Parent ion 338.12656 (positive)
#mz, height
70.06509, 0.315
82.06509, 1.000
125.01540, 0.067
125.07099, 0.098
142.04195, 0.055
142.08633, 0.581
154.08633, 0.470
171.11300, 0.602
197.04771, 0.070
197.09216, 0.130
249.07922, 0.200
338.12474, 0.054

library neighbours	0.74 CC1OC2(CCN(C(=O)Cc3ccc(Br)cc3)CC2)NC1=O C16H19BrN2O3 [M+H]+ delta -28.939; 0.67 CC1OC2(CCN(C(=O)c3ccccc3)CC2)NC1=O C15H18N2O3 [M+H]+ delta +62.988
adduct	[M+H]+
formula	C16H20ClN3O3
fragments	249.07922 C13H14ClN2O+, 197.09216 C9H13N2O3+, 171.11300 C8H15N2O2+, 154.08633 C8H12NO2+, 142.08633 C7H12NO2+, 125.07099 C6H9N2O+, 82.06509 C5H8N+, 70.06509 C4H8N+
diagnostic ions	125.01540 = chlorobenzyl
groups	lactam, urea, benzene ring, piperidine, aryl chloride
smiles	N1(C(=O)NCc2ccccc2Cl)CCC2(CC1)NC(=O)C(C)O2
instrument	Orbitrap ID-X
collision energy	NCE 20%
